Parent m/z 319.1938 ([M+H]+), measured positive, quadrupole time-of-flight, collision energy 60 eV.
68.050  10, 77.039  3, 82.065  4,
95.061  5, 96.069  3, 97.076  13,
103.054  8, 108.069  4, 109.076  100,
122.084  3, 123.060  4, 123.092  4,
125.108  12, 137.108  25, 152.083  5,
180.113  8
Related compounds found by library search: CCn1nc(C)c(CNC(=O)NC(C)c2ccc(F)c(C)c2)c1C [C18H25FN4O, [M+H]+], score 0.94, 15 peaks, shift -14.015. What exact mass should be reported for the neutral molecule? 318.1856. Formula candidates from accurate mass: C16H30O4S (+0.1 ppm), C15H28FN2O2P (-2.3 ppm), C17H23FN4O (+2.9 ppm); 18 CHNOPSFCl formulas within 10 ppm. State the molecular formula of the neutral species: C17H23FN4O. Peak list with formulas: 125.108 C7H13N2+, 109.076 C6H9N2+, 97.076 C5H9N2+. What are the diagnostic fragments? 77.039 = phenyl. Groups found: urea, benzene ring, pyrazole, aryl fluoride. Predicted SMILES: CC(NC(=O)NCc1c(C)nn(CC)c1C)c1ccc(F)cc1.
